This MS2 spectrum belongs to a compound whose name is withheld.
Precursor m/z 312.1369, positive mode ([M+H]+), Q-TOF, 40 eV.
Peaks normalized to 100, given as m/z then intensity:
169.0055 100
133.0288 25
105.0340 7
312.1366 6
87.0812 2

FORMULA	C16H22ClNO3
SMILES	CCOC1(C)CCN(Cc2cccc(C(=O)O)c2Cl)CC1
NAME	2-chloro-3-[(4-ethoxy-4-methylpiperidin-1-yl)methyl]benzoic acid
